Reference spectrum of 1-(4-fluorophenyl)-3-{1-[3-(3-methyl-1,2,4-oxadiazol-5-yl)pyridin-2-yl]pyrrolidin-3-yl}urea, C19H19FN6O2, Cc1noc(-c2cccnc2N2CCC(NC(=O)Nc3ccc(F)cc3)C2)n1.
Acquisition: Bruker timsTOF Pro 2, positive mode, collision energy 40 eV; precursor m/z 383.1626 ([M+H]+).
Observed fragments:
(112.056 6.4); (134.071 4.0); (135.092 7.0); (145.076 7.3); (146.084 13.4); (172.087 4.2); (173.067 3.9); (178.098 7.1); (188.083 7.3); (189.078 15.1); (201.077 9.8); (218.104 3.8); (227.093 4.9); (229.108 100.0); (246.135 20.0); (272.115 36.2)
Ion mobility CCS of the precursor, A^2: 197.5
